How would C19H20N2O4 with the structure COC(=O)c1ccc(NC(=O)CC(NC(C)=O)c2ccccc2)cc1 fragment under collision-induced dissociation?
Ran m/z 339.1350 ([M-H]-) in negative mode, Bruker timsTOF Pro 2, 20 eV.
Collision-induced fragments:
minor: 135.033 [C7H5NO2-] | intermediate: 280.098 [C17H14NO3-], 297.125 [C17H17N2O3-] | dominant: 150.056 [C8H8NO2-], 339.136 [C19H19N2O4-]
